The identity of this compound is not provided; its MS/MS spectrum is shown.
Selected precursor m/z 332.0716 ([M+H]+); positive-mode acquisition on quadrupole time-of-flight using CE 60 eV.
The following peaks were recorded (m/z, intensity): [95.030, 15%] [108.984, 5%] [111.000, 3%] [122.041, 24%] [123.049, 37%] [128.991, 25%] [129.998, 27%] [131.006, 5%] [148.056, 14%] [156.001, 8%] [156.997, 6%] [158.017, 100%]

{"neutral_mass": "331.0636", "precursor_ion": "C15H12ClFN5O+", "fragments": "158.017 C7H6ClFN+, 129.998 C6H4ClF+, 123.049 C7H6FN+", "formula": "C15H11ClFN5O", "rdbe": "12", "groups": "lactam, aniline nitrogen, nitrile, benzene ring, aryl fluoride, aryl chloride", "smiles": "N#Cc1cnc(NC2CCN(c3ccc(Cl)c(F)c3)C2=O)cn1"}
